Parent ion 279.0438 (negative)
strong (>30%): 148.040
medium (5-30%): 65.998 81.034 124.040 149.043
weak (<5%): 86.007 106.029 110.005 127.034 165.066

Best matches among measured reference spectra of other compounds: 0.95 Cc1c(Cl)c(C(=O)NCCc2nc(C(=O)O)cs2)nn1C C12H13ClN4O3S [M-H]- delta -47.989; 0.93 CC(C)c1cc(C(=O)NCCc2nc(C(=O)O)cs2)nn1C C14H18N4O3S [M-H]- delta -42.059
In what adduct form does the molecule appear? [M-H]-
Neutral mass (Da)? 280.0518
Candidate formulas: C12H12N2O4S (-2.5 ppm), C13H13O5P (+3.6 ppm), C12H18ClFS2 (-4.2 ppm), C12H9F5O2 (-4.3 ppm), C14H14Cl2N2 (-8.3 ppm); 52 CHNOPSFCl formulas within 10 ppm
Deduce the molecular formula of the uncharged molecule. C12H12N2O4S
What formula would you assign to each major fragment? 124.040 C6H6NO2-; 81.034 C5H5O-
Translate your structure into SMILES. Cc1ccc(C(=O)NCCc2nc(C(=O)O)cs2)o1
Which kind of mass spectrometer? Bruker timsTOF Pro 2
Energy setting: 40 eV
CCS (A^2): 186.6
